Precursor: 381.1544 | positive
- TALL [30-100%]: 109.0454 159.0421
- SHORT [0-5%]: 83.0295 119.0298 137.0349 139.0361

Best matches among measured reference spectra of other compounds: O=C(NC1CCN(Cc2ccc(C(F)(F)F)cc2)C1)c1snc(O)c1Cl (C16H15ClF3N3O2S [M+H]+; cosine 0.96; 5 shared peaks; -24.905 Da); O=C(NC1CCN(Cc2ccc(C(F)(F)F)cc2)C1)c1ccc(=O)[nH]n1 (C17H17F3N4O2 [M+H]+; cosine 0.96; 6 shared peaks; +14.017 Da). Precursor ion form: [M+H]+. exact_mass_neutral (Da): 380.1460. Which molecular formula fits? C18H19F3N4O2. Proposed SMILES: Cn1nc(C(=O)NC2CCN(Cc3ccc(C(F)(F)F)cc3)C2)ccc1=O. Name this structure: 1-methyl-6-oxo-N-(1-{[4-(trifluoromethyl)phenyl]methyl}pyrrolidin-3-yl)-1,6-dihydropyridazine-3-carboxamide. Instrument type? Bruker timsTOF Pro 2. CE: 60 eV. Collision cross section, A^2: 193.9.
